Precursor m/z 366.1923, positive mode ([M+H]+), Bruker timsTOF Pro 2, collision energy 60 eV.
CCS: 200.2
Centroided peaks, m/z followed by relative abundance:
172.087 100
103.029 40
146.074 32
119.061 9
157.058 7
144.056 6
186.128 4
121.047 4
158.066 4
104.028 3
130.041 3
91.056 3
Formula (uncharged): C20H23N5O2
Connectivity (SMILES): COc1ccccc1NC(=O)C(C)N1CCN(c2cc(C#N)ccn2)CC1
